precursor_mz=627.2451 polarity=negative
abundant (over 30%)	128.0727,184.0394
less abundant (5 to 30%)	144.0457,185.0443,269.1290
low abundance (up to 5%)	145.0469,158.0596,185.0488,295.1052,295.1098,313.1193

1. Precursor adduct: [2M-H]-
2. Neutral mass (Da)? 314.1267
3. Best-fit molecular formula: C17H18N2O4
4. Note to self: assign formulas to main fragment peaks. 269.1290 C16H17N2O2-, 184.0394 C11H6NO2-, 158.0596 C10H8NO-, 144.0457 C9H6NO-, 128.0727 C6H10NO2-
5. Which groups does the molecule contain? carboxylic acid, amide, benzene ring, pyridine, piperidine
6. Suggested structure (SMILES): O=C(O)C1CCCCN1C(=O)Cn1ccc(=O)c2ccccc21
7. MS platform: Bruker timsTOF Pro 2
8. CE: 60 eV
9. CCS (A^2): 247.8
